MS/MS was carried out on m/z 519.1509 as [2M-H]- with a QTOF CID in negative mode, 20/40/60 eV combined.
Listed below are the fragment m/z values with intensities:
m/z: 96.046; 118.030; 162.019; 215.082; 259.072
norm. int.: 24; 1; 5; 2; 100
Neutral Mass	260.0797
Formula	C13H12N2O4
Fragments	259.072 C13H11N2O4-, 162.019 C8H4NO3-, 96.046 C5H6NO-
Rdbe	9
Groups	carboxylic acid, amide, benzene ring
Smiles	c1(NC(=O)Cc2cc(C)on2)cccc(C(=O)O)c1
